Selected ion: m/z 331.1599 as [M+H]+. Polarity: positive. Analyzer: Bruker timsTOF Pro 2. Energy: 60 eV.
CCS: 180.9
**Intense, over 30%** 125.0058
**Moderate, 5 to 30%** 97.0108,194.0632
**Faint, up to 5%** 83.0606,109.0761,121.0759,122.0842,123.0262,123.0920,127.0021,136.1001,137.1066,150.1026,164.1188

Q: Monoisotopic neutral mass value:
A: 330.1514
Q: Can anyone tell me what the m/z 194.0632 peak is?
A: C10H12NOS+
Q: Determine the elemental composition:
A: C17H22N4OS
Q: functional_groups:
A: amide, aniline nitrogen, piperazine, thiophene, pyrimidine
Q: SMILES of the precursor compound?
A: CCc1nc(C)cc(N2CCN(C(=O)c3ccc(C)s3)CC2)n1
